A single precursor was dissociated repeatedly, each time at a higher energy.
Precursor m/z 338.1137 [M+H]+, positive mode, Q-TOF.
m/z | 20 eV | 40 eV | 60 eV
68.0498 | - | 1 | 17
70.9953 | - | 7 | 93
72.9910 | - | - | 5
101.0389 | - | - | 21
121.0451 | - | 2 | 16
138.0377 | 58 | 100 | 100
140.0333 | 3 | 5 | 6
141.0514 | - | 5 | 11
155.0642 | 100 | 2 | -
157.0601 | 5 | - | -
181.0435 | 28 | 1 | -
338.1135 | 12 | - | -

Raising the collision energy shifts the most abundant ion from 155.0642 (C7H11N2S+) to 138.0377 (C7H8NS+).
What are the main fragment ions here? 181.0435 C8H9N2OS+, 155.0642 C7H11N2S+, 141.0514 C8H7F2+, 138.0377 C7H8NS+, 121.0451 C8H6F+, 101.0389 C8H5+
Which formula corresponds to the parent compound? C16H17F2N3OS
Assigned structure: O=C(NCCc1cc(F)ccc1F)NCc1csc(C2CC2)n1
